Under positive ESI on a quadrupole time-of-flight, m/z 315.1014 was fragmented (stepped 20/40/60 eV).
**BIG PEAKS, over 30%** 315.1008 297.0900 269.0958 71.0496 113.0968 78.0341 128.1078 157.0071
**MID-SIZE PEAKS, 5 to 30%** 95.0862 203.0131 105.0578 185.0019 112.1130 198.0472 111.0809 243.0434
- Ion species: [M+H]+
- Molecule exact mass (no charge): 314.0936
- Can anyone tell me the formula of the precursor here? C13H19N2O5S+
- For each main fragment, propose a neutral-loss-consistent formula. 297.0900 C13H17N2O4S+; 269.0958 C12H17N2O3S+; 113.0968 C7H13O+; 78.0341 C5H4N+; 71.0496 C4H7O+
- Neutral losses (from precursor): H2O (water) to 297.0900; CH2O2 (formic acid (or H2O + CO)) to 269.0958
- Identify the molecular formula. C13H18N2O5S
- Give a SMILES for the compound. CCC(NS(=O)(=O)c1ccc(C(=O)O)nc1)C1CCCO1
- Putative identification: 5-{[1-(oxolan-2-yl)propyl]sulfamoyl}pyridine-2-carboxylic acid
